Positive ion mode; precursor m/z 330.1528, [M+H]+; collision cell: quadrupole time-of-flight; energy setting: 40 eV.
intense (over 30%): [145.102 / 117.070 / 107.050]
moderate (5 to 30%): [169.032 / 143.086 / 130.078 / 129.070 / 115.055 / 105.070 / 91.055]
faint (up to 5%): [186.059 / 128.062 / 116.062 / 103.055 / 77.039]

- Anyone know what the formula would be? C19H23NO2S
- Assigned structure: CS(=O)(=O)c1ccc(CNC2CCc3ccccc3CC2)cc1
